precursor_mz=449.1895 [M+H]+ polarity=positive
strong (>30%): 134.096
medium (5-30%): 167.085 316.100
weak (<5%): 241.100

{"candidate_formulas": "C26H28N2O3S (+0.4 ppm), C21H35Cl2N2O2P (+2.0 ppm), C19H31ClFN4O3P (+3.5 ppm), C17H28N4O10 (+3.7 ppm), C12H26F2N8O8 (-4.3 ppm); 102 CHNOPSFCl formulas within 5 ppm", "formula": "C26H28N2O3S", "rdbe": "14", "groups": "amide, sulfonamide, benzene ring", "smiles": "O=C(CC(c1ccccc1)c1ccccc1)NCCS(=O)(=O)N1CCc2ccccc2C1", "instrument": "Orbitrap ID-X", "collision_energy": "NCE 15"}
